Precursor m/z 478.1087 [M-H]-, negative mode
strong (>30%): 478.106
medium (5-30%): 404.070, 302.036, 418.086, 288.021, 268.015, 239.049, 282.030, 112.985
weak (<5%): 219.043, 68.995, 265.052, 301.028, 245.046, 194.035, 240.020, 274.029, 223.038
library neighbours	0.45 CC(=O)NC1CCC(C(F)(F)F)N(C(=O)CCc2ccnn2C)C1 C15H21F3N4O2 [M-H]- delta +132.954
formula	C24H19ClFN5O3
precursor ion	C24H18ClFN5O3-
fragments	418.086 C22H14ClFN5O-; 404.070 C24H11ClN5-
rdbe	17
smiles	C(#N)c1ccc(Cn2nc(-c3cc(Cl)c(NCC(O)CO)nc3F)c3ccccc3c2=O)cc1
name	HBV-IN-4
instrument	Orbitrap ID-X
collision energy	stepped or merged NCE 20/45/60
